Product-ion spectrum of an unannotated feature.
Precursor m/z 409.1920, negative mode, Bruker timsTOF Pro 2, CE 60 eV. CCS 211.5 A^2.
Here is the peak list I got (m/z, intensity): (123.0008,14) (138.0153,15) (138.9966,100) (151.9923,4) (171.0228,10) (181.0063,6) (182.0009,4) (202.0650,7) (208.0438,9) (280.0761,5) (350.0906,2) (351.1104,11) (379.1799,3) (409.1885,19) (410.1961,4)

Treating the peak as [M-H]- leaves a neutral of 409.1920 + 1.0073 = 410.1993 Da.
Of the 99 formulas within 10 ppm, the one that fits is C19H30N4O4S (+1.2 ppm, RDBE 7).
Consistent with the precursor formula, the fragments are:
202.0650 C7H12N3O2S-, loss of C12H17NO2
181.0063 C7H5N2O2S-, loss of C12H24N2O2
171.0228 C6H7N2O2S-, loss of C13H22N2O2
138.9966 C5H3N2OS-, loss of C14H26N2O3
123.0008 C5H3N2S-, loss of C14H26N2O4
ID: COC(=O)c1c(C)nsc1NC(=O)N1CCC(CN2CC(C)OC(C)C2)CC1  FORMULA: C19H30N4O4S
